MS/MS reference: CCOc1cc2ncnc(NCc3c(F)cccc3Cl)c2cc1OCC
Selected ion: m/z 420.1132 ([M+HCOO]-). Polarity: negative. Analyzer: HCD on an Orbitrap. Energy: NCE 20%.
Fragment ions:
44.9976	503
135.9953	42	C7H3ClN-
325.0611	451
354.1004	999	C19H17ClN3O2-
374.1069	36	C19H18ClFN3O2-
